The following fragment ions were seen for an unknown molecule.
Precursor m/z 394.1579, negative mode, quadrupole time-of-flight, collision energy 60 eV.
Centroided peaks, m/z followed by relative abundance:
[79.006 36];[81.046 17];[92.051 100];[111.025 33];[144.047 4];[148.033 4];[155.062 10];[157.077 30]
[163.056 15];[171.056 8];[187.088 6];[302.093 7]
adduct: [M-H]-
neutral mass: 395.1645
precursor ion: C22H21FN3O3-
fragments: 302.093 C18H12N3O2-, 187.088 C11H11N2O-, 171.056 C10H7N2O-, 163.056 C10H8FO-, 157.077 C10H9N2-, 155.062 C10H7N2-, 111.025 C6H4FO-, 81.046 C4H5N2-
formula: C22H22FN3O3
rdbe: 13
groups: amide, methoxy, benzene ring, pyrazole, aryl fluoride
smiles: Fc1ccc2c(c1)OCCCC2NC(=O)c1cnn(-c2ccccc2)c1COC
